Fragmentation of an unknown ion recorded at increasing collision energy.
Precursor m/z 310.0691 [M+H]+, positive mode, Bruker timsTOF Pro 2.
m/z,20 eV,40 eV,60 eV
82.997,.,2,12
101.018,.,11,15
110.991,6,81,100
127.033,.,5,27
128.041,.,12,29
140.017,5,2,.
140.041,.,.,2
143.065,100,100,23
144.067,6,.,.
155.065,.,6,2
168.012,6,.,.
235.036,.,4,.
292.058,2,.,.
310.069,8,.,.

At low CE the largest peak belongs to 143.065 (C6H11N2S+); by high CE, 110.991 (C5H3OS+) is largest.
FRAGMENTS: 143.065 C6H11N2S+; 128.041 C5H8N2S+; 127.033 C5H7N2S+; 110.991 C5H3OS+; 101.018 C3H5N2S+; 82.997 C4H3S+
FORMULA: C13H15N3O2S2
SMILES: CC(C)c1cnc(NC(=O)CNC(=O)c2ccsc2)s1
